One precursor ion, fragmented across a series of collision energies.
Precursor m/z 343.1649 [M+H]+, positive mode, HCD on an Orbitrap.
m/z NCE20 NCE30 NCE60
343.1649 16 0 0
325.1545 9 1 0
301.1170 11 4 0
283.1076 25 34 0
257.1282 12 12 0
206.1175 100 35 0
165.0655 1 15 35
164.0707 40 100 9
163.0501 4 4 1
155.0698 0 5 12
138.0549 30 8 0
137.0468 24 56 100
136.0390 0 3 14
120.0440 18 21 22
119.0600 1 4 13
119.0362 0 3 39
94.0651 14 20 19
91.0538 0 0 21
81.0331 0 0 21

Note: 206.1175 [C12H16NO2+] is the top peak at low CE, replaced by 137.0468 [C7H7NO2+] once the energy is high.
{"fragments": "301.1170 C16H17N2O4+, 283.1076 C16H15N2O3+, 257.1282 C15H17N2O2+, 206.1175 C12H16NO2+, 165.0655 C8H9N2O2+, 164.0707 C9H10NO2+, 138.0549 C7H8NO2+, 137.0468 C7H7NO2+", "formula": "C19H22N2O4", "smiles": "CCOc1cc(C=NNc2ccccc2C(=O)O)ccc1OC(C)C"}
